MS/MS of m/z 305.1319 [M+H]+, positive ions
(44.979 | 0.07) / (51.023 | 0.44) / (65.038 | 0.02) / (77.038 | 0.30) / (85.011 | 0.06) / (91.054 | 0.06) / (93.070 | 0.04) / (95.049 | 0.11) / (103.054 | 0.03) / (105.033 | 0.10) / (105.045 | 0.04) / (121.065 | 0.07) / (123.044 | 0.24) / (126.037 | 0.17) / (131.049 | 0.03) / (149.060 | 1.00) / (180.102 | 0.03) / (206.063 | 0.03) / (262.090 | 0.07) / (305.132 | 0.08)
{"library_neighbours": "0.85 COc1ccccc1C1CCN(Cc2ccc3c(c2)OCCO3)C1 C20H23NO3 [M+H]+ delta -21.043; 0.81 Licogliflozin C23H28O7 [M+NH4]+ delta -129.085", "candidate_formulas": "C7H22FN6O2PS (-0.1 ppm), C16H20N2O2S (+0.2 ppm), C16H17F5 (-1.4 ppm), C24H16 (-1.9 ppm), C11H23F3N2S2 (-2.8 ppm); 21 CHNOPSFCl formulas within 5 ppm", "formula": "C16H20N2O2S", "precursor_ion": "C16H21N2O2S+", "groups": "tertiary amine, benzene ring, thiazole", "smiles": "Cc1nc(C)c(CN(C)Cc2ccc3c(c2)OCCO3)s1", "name": "[(2,3-dihydro-1,4-benzodioxin-6-yl)methyl][(2,4-dimethyl-1,3-thiazol-5-yl)methyl]methylamine", "instrument": "Orbitrap ID-X, MSn scans merged into one pseudo-MS2", "collision_energy": "stepped or merged NCE 15/20/30/40/60"}
